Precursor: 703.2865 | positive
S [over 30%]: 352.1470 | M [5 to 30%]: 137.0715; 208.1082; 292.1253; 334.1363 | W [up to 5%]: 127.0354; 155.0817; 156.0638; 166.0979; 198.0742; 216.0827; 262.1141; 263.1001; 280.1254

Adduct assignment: [2M+H]+
Mass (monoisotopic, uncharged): 351.1394
Q: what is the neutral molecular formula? C17H19F2N3O3
Structure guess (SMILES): CC(C)c1cc(C(=O)N(CCC(=O)O)Cc2cccc(F)c2F)n[nH]1
Instrument: Bruker timsTOF Pro 2
Which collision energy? 40 eV
CCS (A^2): 256.8
